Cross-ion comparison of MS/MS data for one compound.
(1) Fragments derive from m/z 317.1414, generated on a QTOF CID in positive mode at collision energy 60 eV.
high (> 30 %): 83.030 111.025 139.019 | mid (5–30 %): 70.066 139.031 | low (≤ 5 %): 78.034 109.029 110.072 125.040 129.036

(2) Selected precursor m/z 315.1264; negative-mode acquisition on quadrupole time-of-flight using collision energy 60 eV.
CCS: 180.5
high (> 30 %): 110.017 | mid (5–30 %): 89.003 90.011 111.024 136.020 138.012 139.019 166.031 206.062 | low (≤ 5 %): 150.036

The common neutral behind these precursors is 316.1341 from 317.1414 as [M+H]+, 316.1337 from 315.1264 as [M-H]-.
1. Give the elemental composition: C16H17FN4O2
2. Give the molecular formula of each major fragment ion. from the [M+H]+ precursor, 139.019 C7H4FO2+, 125.040 C7H6FO+, 111.025 C6H4FO+, 83.030 C5H4F+, 70.066 C4H8N+
3. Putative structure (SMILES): O=C(c1ccc(O)c(F)c1)N1CCC(n2cc(C3CC3)nn2)C1
